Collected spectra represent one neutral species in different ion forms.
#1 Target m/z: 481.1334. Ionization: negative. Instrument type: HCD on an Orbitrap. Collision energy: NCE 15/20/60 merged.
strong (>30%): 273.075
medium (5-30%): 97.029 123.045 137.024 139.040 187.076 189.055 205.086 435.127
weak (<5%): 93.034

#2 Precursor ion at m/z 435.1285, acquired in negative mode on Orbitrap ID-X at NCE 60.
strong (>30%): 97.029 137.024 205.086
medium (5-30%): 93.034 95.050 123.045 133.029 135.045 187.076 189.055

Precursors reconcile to 436.1352 from 481.1334 as [M+HCOO]-; 436.1358 from 435.1285 as [M-H]-.
formula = C21H24O10
fragments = from the [M+HCOO]- precursor, 435.127 C21H23O10-, 273.075 C15H13O5-, 189.055 C11H9O3-, 137.024 C7H5O3-, 97.029 C5H5O2-
np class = Shikimates and Phenylpropanoids > Flavonoids > Flavan-3-ols
smiles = OCC1OC(Oc2cc(O)c3c(c2)OC(c2ccc(O)cc2)C(O)C3)C(O)C(O)C1O
reported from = Wisteria floribunda
